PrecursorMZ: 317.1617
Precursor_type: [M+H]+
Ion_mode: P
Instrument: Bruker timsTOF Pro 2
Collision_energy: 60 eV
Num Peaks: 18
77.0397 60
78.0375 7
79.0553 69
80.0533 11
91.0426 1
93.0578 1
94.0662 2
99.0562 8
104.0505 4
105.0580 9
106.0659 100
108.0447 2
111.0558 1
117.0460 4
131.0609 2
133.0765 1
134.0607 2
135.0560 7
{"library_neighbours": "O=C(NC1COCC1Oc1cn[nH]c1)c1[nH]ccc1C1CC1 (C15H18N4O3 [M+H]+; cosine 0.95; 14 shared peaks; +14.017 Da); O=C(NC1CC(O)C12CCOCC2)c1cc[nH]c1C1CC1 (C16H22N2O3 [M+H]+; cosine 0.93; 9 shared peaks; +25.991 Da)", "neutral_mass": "316.1535", "formula": "C16H20N4O3", "fragments": "135.0560 C7H7N2O+; 117.0460 C7H5N2+; 106.0659 C7H8N+; 105.0580 C7H7N+; 104.0505 C7H6N+; 99.0562 C4H7N2O+; 77.0397 C6H5+", "smiles": "Cn1cc(OC2COCC2NC(=O)c2[nH]ccc2C2CC2)cn1"}
